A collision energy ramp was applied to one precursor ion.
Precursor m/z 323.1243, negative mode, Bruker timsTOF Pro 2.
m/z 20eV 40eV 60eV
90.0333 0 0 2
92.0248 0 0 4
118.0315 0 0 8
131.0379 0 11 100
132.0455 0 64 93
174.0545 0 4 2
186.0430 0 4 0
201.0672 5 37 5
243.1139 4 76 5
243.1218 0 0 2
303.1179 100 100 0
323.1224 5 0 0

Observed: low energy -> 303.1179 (C16H19N2O2S-) base peak; high energy -> 131.0379 (C8H5NO-) base peak.
Question: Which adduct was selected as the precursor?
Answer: [M-H]-
Question: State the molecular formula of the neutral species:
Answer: C16H21FN2O2S
Question: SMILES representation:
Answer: CC(=O)Nc1cc(C(=O)N2CCSC(C(C)C)C2)ccc1F
